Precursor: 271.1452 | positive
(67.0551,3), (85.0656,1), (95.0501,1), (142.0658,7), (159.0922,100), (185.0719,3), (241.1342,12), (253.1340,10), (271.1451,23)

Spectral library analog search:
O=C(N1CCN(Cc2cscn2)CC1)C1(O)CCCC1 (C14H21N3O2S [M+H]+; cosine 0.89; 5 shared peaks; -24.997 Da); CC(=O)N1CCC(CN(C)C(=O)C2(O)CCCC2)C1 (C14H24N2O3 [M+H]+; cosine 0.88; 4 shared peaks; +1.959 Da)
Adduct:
[M+H]+
Formula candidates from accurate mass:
C16H18N2O2 (+4.1 ppm), C10H20F2N2O4 (-4.4 ppm), C11H18F4N2O (+8.9 ppm); 20 CHNOPSFCl formulas within 10 ppm
So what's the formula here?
C16H18N2O2
Peak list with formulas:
253.1340 C16H17N2O+; 241.1342 C15H17N2O+; 159.0922 C10H11N2+
What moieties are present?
amide, nitrile, benzene ring
Structure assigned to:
N-[1-(3-cyanophenyl)cyclopropyl]-3-(oxetan-2-yl)propanamide
Assigned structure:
N#Cc1cccc(C2(NC(=O)CCC3CCO3)CC2)c1
Which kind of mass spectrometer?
Bruker timsTOF Pro 2
Which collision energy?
20 eV
